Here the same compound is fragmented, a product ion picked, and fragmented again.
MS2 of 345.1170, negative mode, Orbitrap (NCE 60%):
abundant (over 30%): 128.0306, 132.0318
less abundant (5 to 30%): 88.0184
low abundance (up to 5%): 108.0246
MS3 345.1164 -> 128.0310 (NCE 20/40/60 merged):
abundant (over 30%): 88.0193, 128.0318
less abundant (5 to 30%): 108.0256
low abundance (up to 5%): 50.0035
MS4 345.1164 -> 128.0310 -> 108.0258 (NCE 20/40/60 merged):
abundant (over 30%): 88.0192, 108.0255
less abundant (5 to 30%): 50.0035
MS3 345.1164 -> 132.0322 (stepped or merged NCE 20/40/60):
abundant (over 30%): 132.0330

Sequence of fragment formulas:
C17H15F2N4O2- -(C11H11N3O2)-> C6H4F2N- -(FH)-> C6H3FN-
C17H15F2N4O2- -(C10H11F2N2O)-> C7H4N2O-
ADDUCT: [M-H]-
FORMULA: C17H16F2N4O2
SMILES: CN(C)Cc1noc2ccc(NC(=O)Nc3c(F)cccc3F)cc12
